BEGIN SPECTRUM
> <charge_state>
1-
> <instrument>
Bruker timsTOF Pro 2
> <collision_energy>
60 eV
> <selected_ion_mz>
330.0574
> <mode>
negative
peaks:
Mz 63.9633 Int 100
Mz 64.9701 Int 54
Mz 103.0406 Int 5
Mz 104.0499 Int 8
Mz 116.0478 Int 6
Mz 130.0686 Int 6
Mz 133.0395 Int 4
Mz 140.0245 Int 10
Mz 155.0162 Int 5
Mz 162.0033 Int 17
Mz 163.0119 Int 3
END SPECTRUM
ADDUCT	[M-H]-
NEUTRAL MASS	331.0645
FORMULA	C14H18ClNO4S
SMILES	Cc1ccc(Cl)c(S(=O)(=O)N2CCCCC2CC(=O)O)c1
